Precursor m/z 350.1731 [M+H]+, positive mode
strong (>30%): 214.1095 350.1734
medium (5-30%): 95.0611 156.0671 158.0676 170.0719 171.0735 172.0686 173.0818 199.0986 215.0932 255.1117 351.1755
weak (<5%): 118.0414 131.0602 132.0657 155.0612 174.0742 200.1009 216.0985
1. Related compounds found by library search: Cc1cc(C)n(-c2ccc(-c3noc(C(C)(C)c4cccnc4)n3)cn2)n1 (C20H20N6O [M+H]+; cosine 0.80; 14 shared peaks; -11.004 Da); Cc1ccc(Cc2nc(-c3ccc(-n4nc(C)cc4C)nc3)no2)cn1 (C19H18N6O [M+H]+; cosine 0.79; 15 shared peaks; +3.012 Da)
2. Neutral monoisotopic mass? 349.1651
3. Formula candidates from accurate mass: C18H19N7O (+2.0 ppm), C18H27N3S2 (+3.4 ppm), C16H29FNO2PS (+5.0 ppm), C10H26F2N5O4P (-9.2 ppm); 50 CHNOPSFCl formulas within 10 ppm
4. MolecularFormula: C18H19N7O
5. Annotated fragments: 255.1117 C13H13N5O+; 214.1095 C11H12N5+; 170.0719 C10H8N3+; 156.0671 C10H8N2+; 95.0611 C5H7N2+
6. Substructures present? pyridine; pyrazole
7. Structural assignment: Cc1cc(C)n(-c2ccc(-c3noc(CCc4cnn(C)c4)n3)cn2)n1
8. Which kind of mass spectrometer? Bruker timsTOF Pro 2
9. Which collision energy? 20/40/60 eV combined
10. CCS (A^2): 193.0
